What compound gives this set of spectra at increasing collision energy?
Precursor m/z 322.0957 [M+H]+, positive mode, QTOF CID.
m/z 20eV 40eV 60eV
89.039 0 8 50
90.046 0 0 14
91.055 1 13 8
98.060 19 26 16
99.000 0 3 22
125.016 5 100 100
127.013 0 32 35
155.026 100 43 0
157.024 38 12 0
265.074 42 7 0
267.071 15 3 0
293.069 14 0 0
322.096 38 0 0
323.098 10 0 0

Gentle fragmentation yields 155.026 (C8H8ClO+) as the main ion, while stronger fragmentation makes 125.016 (C7H6Cl+) the main ion.
Major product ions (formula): 293.069 C14H14ClN2O3+; 265.074 C13H14ClN2O2+; 155.026 C8H8ClO+; 125.016 C7H6Cl+; 99.000 C5H4Cl+; 98.060 C5H8NO+; 91.055 C7H7+; 89.039 C7H5+. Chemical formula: C15H16ClN3O3. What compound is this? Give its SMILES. COc1ccc(Cl)cc1Cc1noc(C2(C)CNC(=O)C2)n1.
